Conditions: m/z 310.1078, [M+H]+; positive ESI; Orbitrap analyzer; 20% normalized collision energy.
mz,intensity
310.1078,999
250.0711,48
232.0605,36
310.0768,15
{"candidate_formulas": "C11H21ClN3O3P (-1.2 ppm), C18H15NO4 (+1.3 ppm), C15H16FNO5 (-2.4 ppm); 21 CHNOPSFCl formulas within 5 ppm", "formula": "C18H15NO4", "precursor_ion": "C18H16NO4+", "smiles": "COc1cc(OC)c2c(=O)c(C(=O)c3ccccc3)c[nH]c2c1"}
